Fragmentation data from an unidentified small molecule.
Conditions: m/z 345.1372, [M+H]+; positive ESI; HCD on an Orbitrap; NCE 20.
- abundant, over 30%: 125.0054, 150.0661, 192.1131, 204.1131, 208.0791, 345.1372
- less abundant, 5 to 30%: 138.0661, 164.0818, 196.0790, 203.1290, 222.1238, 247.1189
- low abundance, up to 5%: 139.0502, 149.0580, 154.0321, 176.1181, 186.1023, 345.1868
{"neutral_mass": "344.1307", "precursor_ion": "C17H21N4O2S+", "fragments": "204.1131 C11H14N3O+; 192.1131 C10H14N3O+; 125.0054 C6H5OS+", "formula": "C17H20N4O2S", "rdbe": "10", "groups": "amide, thiophene", "smiles": "Cc1ccc(C(=O)NC(C)C2CN(C(=O)c3ccc(C)s3)C2)nn1"}
